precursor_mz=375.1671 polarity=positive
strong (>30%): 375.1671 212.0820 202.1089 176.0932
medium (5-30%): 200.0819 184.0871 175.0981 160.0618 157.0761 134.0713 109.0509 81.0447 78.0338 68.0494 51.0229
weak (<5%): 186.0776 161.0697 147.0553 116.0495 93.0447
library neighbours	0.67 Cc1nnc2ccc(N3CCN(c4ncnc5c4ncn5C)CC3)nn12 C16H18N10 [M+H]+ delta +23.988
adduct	[M+H]+
neutral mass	374.1604
formula	C19H18N8O
groups	pyridine, pyrimidine
smiles	Cc1nc2ncnn2c(N2CC(n3nc(-c4ccncc4)ccc3=O)C2)c1C
instrument	Orbitrap ID-X, MSn scans merged into one pseudo-MS2
collision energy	NCE 20/40/45/60 merged
